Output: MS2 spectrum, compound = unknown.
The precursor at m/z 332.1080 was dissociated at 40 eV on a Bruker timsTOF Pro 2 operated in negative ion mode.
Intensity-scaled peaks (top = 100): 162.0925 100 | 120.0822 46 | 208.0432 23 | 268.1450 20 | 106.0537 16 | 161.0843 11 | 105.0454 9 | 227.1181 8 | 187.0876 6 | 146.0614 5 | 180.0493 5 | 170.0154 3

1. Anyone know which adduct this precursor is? [M-H]-
2. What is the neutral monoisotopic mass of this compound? 333.1147
3. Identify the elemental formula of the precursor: C16H18N3O3S-
4. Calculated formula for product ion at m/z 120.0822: C8H10N-
5. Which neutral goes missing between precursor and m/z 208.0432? C6H8N2O
6. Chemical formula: C16H19N3O3S
7. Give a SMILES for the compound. CC(=O)Nc1cc(C)c(S(=O)(=O)Nc2ccc(C)cn2)c(C)c1
